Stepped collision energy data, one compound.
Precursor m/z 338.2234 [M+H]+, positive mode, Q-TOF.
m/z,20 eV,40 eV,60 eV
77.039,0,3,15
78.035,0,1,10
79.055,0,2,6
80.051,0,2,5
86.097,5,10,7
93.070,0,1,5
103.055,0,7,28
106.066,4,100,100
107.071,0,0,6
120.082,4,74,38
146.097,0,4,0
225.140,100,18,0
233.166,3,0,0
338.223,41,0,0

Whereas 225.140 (C15H17N2+) is the most intense fragment under gentle conditions, 106.066 (C7H8N+) prevails under harsh ones.
fragments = 225.140 C15H17N2+, 120.082 C8H10N+, 106.066 C7H8N+, 103.055 C8H7+, 77.039 C6H5+
formula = C21H27N3O
smiles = C(Cc1ccccc1)(NC(C)c1ccncc1)C(=O)N1CCCCC1
